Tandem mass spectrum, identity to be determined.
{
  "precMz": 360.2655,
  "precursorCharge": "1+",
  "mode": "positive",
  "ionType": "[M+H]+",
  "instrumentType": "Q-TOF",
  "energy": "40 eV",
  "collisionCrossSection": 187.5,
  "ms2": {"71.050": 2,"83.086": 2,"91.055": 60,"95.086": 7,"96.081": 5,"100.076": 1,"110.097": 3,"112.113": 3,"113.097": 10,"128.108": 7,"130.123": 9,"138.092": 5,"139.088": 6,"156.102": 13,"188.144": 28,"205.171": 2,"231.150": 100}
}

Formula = C21H33N3O2
Smiles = CCC1(CO)CCCN1C(=O)NCC1CCN(Cc2ccccc2)CC1
